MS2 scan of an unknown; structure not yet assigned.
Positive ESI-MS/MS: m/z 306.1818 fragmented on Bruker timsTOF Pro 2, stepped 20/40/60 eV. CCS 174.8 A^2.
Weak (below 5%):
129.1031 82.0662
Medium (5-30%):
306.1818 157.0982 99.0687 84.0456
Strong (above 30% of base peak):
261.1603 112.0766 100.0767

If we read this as [M+H]+, the neutral should be 306.1818 - 1.0073 = 305.1745 Da.
Even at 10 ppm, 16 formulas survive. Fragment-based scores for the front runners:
C9H23N9OS -0.3 ppm, 100%
C13H24FN3O4 -1.8 ppm, 100%
C16H23N3O3 +1.9 ppm, 100%
Candidate C16H23N3O3 preferred (+1.9 ppm, RDBE 7); candidates such as C9H23N9OS achieve the same coverage only with more heteroatom kinds.
Observed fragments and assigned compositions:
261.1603 C15H21N2O2+, loss of formamide (or NH3 + CO) (CH3NO)
157.0982 C7H13N2O2+, loss of C9H11NO
129.1031 C6H13N2O+, loss of C10H11NO2
112.0766 C6H10NO+, loss of C10H14N2O2
100.0767 C5H10NO+, loss of C11H14N2O2; methylene-morpholinium
99.0687 C5H9NO+, loss of C11H15N2O2
84.0456 C4H6NO+, loss of C12H18N2O2
Bond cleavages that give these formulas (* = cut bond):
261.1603 *C1C(C)OCCN1CC(=O)Nc1cccc(CC)c1
157.0982 *CN1CCOC(C)C1C(N)=O
112.0766 *CN1CCOC(C)C1*
100.0767 *C1C(C)OCCN1*
It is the C16H23N3O3 compound drawn as CCc1cccc(NC(=O)CN2CCOC(C)C2C(N)=O)c1.
